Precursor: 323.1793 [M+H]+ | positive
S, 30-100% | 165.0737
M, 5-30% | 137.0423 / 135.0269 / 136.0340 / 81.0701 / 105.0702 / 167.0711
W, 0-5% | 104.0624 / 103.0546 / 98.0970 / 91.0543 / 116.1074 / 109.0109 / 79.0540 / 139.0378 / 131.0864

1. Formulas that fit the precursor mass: C10H26N8S2 (-0.5 ppm), C17H26N2O2S (+1.6 ppm), C12H27ClN6S (+4.3 ppm), C9H23ClN10O (-7.6 ppm); 29 CHNOPSFCl formulas within 10 ppm
2. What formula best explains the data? C17H26N2O2S
3. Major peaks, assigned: 165.0737 C10H13S+, 137.0423 C8H9S+, 136.0340 C8H8S+, 135.0269 C8H7S+, 81.0701 C6H9+
4. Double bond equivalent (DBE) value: 6
5. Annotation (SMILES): CCSc1ccc(C(C)NC(=O)NCC2CCC(O)C2)cc1
6. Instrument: Bruker timsTOF Pro 2
7. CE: 40 eV
8. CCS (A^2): 183.0
